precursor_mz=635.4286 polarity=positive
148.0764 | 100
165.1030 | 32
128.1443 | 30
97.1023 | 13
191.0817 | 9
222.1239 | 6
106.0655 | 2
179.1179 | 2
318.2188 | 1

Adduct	[2M+H]+
Formula	C18H27N3O2
Fragments	165.1030 C9H13N2O+; 148.0764 C9H10NO+; 128.1443 C8H18N+
Rdbe	7
Smiles	CC(=O)Nc1cccc(CNC(=O)N(C)C2CCCCCC2)c1
Instrument	Bruker timsTOF Pro 2
Collision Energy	60 eV
Ccs	251.8
